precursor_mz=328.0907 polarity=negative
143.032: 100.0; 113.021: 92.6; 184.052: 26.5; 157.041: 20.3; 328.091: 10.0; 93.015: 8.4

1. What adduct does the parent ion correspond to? [M-H]-
2. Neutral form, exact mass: 329.0976
3. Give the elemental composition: C17H13F2N3O2
4. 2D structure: COc1c(F)ccc(F)c1C(=O)Nc1cnn(-c2ccccc2)c1
5. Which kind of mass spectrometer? Bruker timsTOF Pro 2
6. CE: 20 eV
7. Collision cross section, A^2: 178.0
